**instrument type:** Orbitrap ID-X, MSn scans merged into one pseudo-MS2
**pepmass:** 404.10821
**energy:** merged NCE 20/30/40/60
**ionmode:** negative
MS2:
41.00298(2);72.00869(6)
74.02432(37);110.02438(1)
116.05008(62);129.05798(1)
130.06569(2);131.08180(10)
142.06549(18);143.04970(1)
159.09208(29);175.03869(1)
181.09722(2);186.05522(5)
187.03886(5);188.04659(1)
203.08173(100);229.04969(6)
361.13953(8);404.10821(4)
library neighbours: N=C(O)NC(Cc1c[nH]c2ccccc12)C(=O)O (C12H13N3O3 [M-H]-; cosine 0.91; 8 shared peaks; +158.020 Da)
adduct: [M-H]-
neutral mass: 405.1147
candidate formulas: C10H22F2N7O4PS (-1.2 ppm), C22H19N3O3S (+1.9 ppm), C13H20ClN7O6 (-2.2 ppm), C22H19F4NS (-4.8 ppm); 90 CHNOPSFCl formulas within 5 ppm
formula: C22H19N3O3S
fragments: 203.08173 C11H11N2O2-, 159.09208 C10H11N2-, 116.05008 C8H6N-, 74.02432 C2H4NO2-, 72.00869 C2H2NO2-
class: Organic acids and derivatives > Carboxylic acids and derivatives
smiles: O=C(Cc1csc(-c2ccccc2)n1)NC(Cc1c[nH]c2ccccc12)C(=O)O
